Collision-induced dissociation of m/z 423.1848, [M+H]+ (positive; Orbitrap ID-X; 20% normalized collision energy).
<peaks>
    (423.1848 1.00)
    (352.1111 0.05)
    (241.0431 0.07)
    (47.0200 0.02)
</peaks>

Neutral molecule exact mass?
422.1776
Formulas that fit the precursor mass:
C23H26N4O2S (-0.3 ppm), C13H24F2N10O2S (+0.7 ppm), C20H24F2N4O4 (+2.3 ppm), C10H22F4N10O4 (+3.2 ppm), C22H31ClN2O2S (-4.6 ppm); 81 CHNOPSFCl formulas within 5 ppm
Formula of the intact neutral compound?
C23H26N4O2S
IHD?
13
Q: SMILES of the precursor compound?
Cc1ccc(-n2c(N3CCC(C(=O)NCC4CC4)CC3)nc3ccsc3c2=O)cc1
Compound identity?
N-(CYCLOPROPYLMETHYL)-1-[3-(4-METHYLPHENYL)-4-OXO-3H,4H-THIENO[3,2-D]PYRIMIDIN-2-YL]PIPERIDINE-4-CARBOXAMIDE
